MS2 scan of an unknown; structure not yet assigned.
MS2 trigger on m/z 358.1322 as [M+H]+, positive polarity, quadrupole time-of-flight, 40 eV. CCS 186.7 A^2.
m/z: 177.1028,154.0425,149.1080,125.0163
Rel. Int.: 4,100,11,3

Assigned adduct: [M+H]+. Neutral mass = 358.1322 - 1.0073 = 357.1249 Da.
Formula: C19H20ClN3O2, +1.5 ppm, RDBE 11 (one of 73 candidates at 10 ppm).
Going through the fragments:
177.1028 C10H13N2O+, loss of C9H8ClNO
154.0425 C8H9ClN+, loss of C11H12N2O2
149.1080 C9H13N2+, loss of C10H8ClNO2
125.0163 C7H6Cl+, loss of C12H15N3O2; chlorobenzyl
Interpreted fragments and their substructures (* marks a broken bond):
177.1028 *N1c2ccccc2NC(=O)C1(C)C
154.0425 *CNc1cccc(Cl)c1C
125.0163 *c1cccc(Cl)c1C
The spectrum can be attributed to 4-{2-[(3-chloro-2-methylphenyl)amino]acetyl}-3,3-dimethyl-1,2,3,4-tetrahydroquinoxalin-2-one, C19H20ClN3O2, Cc1c(Cl)cccc1NCC(=O)N1c2ccccc2NC(=O)C1(C)C.
